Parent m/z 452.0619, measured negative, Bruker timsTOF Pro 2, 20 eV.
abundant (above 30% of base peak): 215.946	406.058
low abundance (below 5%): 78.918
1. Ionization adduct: [M+HCOO]-
2. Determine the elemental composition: C18H19BrFN3O2
3. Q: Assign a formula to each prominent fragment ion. 406.058 C18H18BrFN3O2-; 215.946 C7H4BrFNO-; 78.918 Br-
4. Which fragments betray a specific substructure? 78.918 = bromide
5. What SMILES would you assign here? CC(C)NC(=O)Nc1ccc(CNC(=O)c2ccc(F)cc2Br)cc1
6. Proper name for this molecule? 2-bromo-4-fluoro-N-[(4-{[(propan-2-yl)carbamoyl]amino}phenyl)methyl]benzamide
